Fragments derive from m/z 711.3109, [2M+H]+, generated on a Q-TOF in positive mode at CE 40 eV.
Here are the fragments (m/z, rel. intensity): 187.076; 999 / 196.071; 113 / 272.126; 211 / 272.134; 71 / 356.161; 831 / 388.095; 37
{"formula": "C19H21N3O4", "smiles": "Cc1noc(C2CC(O)CN2C(=O)c2oc3c(C)ccc(C)c3c2C)n1"}
